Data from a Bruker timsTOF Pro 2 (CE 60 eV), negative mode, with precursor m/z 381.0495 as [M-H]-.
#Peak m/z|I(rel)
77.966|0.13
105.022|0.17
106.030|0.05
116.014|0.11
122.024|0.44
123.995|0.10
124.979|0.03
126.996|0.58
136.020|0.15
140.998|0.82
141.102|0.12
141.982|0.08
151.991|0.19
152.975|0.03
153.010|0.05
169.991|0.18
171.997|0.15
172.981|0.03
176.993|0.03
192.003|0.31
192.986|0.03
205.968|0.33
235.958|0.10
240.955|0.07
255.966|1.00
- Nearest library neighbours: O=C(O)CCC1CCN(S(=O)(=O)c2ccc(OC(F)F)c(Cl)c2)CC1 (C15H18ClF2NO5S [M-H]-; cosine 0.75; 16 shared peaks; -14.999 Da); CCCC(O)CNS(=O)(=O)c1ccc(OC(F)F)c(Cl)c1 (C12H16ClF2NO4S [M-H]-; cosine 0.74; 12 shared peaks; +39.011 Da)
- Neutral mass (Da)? 382.0566
- Possible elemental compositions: C14H17ClF2N2O4S (+0.6 ppm), C11H12F2N4O9 (-1.2 ppm), C15H18ClF2O5P (+5.1 ppm), C11H17F3O9S (+5.9 ppm), C21H16FO2PS (-6.5 ppm); 204 CHNOPSFCl formulas within 10 ppm
- Chemical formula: C14H17ClF2N2O4S
- What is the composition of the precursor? C14H16ClF2N2O4S-
- Functional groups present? lactam, sulfonamide, benzene ring, aryl chloride
- Compound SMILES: CC1(C)NC(=O)CCC1NS(=O)(=O)c1ccc(OC(F)F)c(Cl)c1
